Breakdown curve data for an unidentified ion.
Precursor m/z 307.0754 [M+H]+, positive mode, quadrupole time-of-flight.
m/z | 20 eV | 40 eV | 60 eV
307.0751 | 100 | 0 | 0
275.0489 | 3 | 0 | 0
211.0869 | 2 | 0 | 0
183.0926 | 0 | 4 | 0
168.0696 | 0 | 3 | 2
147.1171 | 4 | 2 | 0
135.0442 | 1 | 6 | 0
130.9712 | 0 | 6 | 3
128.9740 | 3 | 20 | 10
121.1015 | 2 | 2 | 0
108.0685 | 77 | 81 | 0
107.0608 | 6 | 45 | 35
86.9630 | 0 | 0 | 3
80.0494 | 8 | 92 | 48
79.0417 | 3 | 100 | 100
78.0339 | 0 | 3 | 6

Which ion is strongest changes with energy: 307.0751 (C14H15N2O4S+) at the low end, 79.0417 (C5H5N+) at the high end.
- Top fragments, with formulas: 108.0685 C6H8N2+; 107.0608 C6H7N2+; 80.0494 C5H6N+; 79.0417 C5H5N+
- what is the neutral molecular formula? C14H14N2O4S
- Structural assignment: c1ccc(S(=O)(=O)N(C)c2ccccn2)cc1C(=O)OC
